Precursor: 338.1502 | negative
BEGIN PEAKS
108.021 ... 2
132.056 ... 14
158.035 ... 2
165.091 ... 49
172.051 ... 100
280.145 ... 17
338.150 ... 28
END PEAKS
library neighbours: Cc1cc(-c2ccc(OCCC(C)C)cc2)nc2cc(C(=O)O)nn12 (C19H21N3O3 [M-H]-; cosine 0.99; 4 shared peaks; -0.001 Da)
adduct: [M-H]-
candidate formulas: C11H25N5O5S (-0.5 ppm), C17H23F2N3S (-1.8 ppm), C11H22F5N3O3 (-1.9 ppm), C19H21N3O3 (-2.4 ppm); 23 CHNOPSFCl formulas within 5 ppm
formula: C19H21N3O3
fragments: 280.145 C17H18N3O-, 172.051 C9H6N3O-, 165.091 C10H13O2-, 132.056 C7H6N3-
groups: amide; benzene ring; imidazole
smiles: CCCCOc1cccc(OCC(=O)Nc2nc3ccccc3[nH]2)c1
instrument: Orbitrap ID-X
collision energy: 30% (normalized)
